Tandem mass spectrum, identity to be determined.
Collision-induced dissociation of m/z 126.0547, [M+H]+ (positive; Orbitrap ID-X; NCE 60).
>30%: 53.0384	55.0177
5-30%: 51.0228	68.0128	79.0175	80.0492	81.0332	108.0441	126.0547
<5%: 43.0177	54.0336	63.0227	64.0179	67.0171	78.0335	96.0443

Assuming [M+H]+, what neutral mass results? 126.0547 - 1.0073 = 125.0474 Da.
Within 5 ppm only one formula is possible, C6H7NO2, with an error of -2.0 ppm and RDBE 4.
Here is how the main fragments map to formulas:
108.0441 C6H6NO+, loss of water (H2O)
80.0492 C5H6N+, loss of CH2O2
79.0175 C5H3O+, loss of CH5NO
NP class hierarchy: Alkaloids / Nicotinic acid alkaloids
Verdict: 6-(hydroxymethyl)pyridin-3-ol, formula C6H7NO2, SMILES c1cc(CO)ncc1O.
